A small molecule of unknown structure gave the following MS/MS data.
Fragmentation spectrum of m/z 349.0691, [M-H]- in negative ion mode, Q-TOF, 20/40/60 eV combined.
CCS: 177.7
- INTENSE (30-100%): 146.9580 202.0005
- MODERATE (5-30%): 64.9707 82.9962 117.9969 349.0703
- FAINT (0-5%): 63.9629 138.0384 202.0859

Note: [M-H]- assumed; M = 349.0691 + 1.0073 = 350.0764 Da.
Q: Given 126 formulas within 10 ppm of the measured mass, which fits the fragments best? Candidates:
C10H17F3N2O6S +1.2 ppm, 100%
C16H18N2O3S2 +1.4 ppm, 100%
C13H19FN2O4S2 -1.9 ppm, 100%
Result: C16H18N2O3S2 (+1.4 ppm, RDBE 9). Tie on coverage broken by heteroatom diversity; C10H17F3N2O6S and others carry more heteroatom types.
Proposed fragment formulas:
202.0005 C7H8NO2S2-, loss of C9H9NO
146.9580 C4H3O2S2-, loss of C12H14N2O
117.9969 C3H4NO2S-, loss of C13H13NOS
82.9962 C4H3S-, loss of C12H14N2O3S
64.9707 HO2S-, loss of C16H16N2OS
The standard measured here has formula C16H18N2O3S2 and structure Cc1cccc(NC(=O)c2sccc2S(=O)(=O)NC2CC2)c1C.
